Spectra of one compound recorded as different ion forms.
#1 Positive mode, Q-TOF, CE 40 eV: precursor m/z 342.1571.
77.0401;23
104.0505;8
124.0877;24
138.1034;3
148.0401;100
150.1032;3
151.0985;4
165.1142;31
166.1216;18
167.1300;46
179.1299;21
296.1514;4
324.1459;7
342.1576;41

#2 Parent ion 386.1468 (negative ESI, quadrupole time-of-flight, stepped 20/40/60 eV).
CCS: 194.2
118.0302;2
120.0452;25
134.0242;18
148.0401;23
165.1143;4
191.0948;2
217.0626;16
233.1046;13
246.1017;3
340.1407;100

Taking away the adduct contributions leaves 341.1498 from 342.1571 as [M+H]+; 341.1486 from 386.1468 as [M+HCOO]-.
formula: C17H19N5O3
fragments: from the [M+HCOO]- precursor, 340.1407 C17H18N5O3-; 217.0626 C11H9N2O3-; 148.0401 C8H6NO2-; 134.0242 C7H4NO2-; 120.0452 C7H6NO-
smiles: CC(C)c1nnc2n1CCN(C(=O)Cn1c(=O)oc3ccccc31)C2
